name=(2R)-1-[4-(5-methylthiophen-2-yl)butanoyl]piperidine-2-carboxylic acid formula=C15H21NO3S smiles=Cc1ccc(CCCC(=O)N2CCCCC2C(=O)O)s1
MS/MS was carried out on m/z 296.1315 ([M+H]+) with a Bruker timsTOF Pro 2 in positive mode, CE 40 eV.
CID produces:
84.0812 48
91.0548 2
97.0113 6
99.0268 3
105.0703 7
111.0267 100
125.0427 25
130.0868 23
134.0196 7
139.0583 34
149.0424 27
167.0530 60
Ion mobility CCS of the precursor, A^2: 164.6
